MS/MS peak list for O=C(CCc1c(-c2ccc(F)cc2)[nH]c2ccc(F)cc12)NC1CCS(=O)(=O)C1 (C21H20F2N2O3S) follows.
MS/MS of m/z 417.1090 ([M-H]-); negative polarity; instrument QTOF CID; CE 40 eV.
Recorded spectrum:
peak	Peak m/z	Int.	ion
1	63.963	6	O2S-
2	69.035	9	C4H5O-
3	78.986	7	CH3O2S-
4	117.002	85	C4H5O2S-
5	228.062	3	C14H8F2N-
6	241.072	5
7	254.078	5	C16H10F2N-
8	299.101	100
9	417.108	5	C21H19F2N2O3S-
CCS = 189.7
